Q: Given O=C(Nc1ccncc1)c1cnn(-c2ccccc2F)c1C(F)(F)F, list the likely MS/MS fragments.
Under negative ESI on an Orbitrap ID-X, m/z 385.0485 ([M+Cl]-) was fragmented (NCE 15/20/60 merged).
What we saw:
No. | Peak m/z | Abundance | Ion
:-: | :-: | :-: | :-:
1 | 112.985 | 73 | 
2 | 180.973 | 46 | 
3 | 209.032 | 85 | C10H4F3N2-
4 | 349.072 | 100 | C16H9F4N4O-
